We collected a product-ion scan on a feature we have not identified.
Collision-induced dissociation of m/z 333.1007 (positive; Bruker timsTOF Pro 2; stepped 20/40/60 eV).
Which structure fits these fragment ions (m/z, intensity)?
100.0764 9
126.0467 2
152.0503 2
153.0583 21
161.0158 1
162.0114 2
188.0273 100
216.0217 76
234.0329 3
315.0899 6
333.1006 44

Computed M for [M+H]+: 333.1007 - 1.0073 = 332.0934
Mass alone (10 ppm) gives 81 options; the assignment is C17H17ClN2O3, error +2.0 ppm, RDBE 10.
Consistent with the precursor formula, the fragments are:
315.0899 C17H16ClN2O2+, loss of water (H2O)
216.0217 C12H7ClNO+, loss of C5H11NO2
188.0273 C11H7ClN+, loss of C6H11NO3
153.0583 C11H7N+, loss of C6H11ClNO3
100.0764 C5H10NO+, loss of C12H8ClNO2
Correct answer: O=C(c1cc(-c2ccccn2)ccc1Cl)N1CC(O)CC1CO with formula C17H17ClN2O3
